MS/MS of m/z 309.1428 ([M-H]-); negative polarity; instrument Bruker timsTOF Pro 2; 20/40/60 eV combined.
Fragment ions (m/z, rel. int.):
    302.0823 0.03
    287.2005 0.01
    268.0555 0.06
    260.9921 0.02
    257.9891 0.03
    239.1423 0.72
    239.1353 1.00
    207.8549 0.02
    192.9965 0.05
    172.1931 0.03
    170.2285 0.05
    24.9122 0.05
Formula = C13H21F3N2O3
Smiles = CC(C)C(NC(=O)C1CCCCC(=O)N1)C(O)C(F)(F)F
Name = 7-oxo-N-[(2S,3S)-1,1,1-trifluoro-2-hydroxy-4-methylpentan-3-yl]azepane-2-carboxamide
